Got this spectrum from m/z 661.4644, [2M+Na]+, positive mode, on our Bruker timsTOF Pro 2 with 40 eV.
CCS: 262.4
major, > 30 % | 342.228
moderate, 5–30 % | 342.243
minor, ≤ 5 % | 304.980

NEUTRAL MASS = 319.2372
FORMULA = C17H29N5O
